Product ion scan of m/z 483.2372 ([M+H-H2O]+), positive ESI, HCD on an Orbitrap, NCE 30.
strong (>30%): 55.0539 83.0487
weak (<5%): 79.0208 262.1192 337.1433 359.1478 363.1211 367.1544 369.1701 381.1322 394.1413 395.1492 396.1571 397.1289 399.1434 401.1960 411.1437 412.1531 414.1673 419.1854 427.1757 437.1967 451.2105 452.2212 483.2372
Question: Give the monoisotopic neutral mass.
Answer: 500.2410
Question: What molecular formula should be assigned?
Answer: C28H36O8
Question: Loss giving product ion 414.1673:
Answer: C5H9
Question: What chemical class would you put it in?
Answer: Phenylpropanoids and polyketides > Tannins
Question: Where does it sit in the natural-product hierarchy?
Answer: Shikimates and Phenylpropanoids / Lignans
Question: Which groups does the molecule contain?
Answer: ester, alcohol, methoxy, benzene ring
Question: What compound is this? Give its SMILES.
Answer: CC=C(C)C(=O)Oc1c(OC)c(OC)cc2c1-c1c(cc(OC)c(OC)c1OC)CC(C)(O)C(C)C2
Question: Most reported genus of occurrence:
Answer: Schisandra
